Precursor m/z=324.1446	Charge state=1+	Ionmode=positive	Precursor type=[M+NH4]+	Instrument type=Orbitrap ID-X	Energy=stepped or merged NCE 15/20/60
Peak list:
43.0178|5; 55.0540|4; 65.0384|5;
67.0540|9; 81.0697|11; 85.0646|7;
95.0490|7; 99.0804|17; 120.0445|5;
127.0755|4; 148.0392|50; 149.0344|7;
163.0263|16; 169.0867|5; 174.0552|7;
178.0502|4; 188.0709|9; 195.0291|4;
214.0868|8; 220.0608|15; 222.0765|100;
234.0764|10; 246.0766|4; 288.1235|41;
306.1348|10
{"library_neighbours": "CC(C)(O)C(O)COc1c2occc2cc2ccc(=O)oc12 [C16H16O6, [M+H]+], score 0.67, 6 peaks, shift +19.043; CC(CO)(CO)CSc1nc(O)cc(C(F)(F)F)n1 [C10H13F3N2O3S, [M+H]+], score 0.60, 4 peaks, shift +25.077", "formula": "C16H18O6", "precursor_ion": "C16H22NO6+", "class": "Organic oxygen compounds > Organooxygen compounds > Carbonyl compounds", "name": "10,11-Epoxycurvularin", "smiles": "CC1CCCC2OC2C(=O)c2c(O)cc(O)cc2CC(=O)O1", "main_family": "Trichocomaceae"}
